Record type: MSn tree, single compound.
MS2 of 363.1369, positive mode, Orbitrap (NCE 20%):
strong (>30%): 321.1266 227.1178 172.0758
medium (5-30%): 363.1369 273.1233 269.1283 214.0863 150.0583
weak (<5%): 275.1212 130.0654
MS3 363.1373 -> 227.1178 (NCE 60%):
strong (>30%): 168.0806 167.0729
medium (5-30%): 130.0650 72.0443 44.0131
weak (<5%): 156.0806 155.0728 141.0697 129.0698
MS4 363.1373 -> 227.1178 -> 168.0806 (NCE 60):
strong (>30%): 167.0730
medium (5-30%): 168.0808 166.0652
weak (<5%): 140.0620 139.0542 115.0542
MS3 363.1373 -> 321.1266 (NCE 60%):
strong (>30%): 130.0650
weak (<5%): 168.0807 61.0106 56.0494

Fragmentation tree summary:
C18H23N2O4S+ -(C4H8O3S)-> C14H15N2O+ -(C2H5NO)-> C12H10N+
C18H23N2O4S+ -(C2H2O)-> C16H21N2O3S+
Q: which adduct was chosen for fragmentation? [M+H]+. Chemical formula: C18H22N2O4S. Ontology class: Carboxylic acids and derivatives / Amino acids, peptides, and analogues. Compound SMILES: CSCCC(NC(=O)CCn1cc(C(C)=O)c2ccccc21)C(=O)O.
